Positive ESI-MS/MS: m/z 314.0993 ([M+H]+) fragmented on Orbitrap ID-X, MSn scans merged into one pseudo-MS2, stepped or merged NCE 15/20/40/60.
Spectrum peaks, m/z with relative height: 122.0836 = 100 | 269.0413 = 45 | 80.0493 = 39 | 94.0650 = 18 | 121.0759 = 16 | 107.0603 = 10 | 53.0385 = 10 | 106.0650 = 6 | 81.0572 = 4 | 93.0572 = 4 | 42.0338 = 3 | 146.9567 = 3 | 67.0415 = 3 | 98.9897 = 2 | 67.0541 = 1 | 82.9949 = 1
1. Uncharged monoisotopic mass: 313.0919
2. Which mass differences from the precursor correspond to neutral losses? C2H7N (dimethylamine or ethylamine) to 269.0413
3. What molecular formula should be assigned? C13H19N3O2S2
4. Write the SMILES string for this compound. CN(C)C(CNS(=O)(=O)c1cccs1)c1cccn1C
